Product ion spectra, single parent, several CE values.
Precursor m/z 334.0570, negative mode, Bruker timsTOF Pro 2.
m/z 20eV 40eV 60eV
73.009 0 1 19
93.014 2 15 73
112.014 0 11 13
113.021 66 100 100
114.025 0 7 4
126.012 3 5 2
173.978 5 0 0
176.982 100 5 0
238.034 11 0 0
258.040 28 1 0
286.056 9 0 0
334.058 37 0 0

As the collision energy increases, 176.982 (C6H3F2O2S-) gives way to 113.021 (C6H3F2-) as the dominant ion.
Ionized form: [M-H]-. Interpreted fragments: 258.040 C11H10F2NO2S-; 238.034 C11H9FNO2S-; 176.982 C6H3F2O2S-; 113.021 C6H3F2-; 112.014 C6H2F2-; 93.014 C6H2F-; 73.009 C6H-. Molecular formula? C13H15F2NO5S. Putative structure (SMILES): COCC1(C(=O)O)CCCN1S(=O)(=O)c1cccc(F)c1F. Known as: 1-(2,3-difluorobenzenesulfonyl)-2-(methoxymethyl)pyrrolidine-2-carboxylic acid.
